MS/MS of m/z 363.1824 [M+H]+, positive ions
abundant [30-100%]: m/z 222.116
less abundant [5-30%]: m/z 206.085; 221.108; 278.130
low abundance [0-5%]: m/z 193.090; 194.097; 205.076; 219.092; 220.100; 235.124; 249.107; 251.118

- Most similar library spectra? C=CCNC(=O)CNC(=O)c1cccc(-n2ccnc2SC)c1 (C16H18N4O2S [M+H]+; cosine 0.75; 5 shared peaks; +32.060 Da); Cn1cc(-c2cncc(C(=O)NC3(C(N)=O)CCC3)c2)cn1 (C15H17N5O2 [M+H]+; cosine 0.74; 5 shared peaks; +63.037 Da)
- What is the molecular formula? C21H22N4O2
- Candidate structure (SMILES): CCN1CN(C(=O)c2ccc3c(c2)ncn3-c2cc(C)ccc2C)CC1=O
- MS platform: Bruker timsTOF Pro 2
- Which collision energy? 60 eV
- Collision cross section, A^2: 200.1
